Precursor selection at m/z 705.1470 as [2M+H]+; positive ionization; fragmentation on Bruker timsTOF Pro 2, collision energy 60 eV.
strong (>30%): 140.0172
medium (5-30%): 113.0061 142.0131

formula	C16H14F2N2O3S
smiles	NC(=O)c1csc(CN2CC3Oc4c(F)ccc(F)c4OC3C2)c1
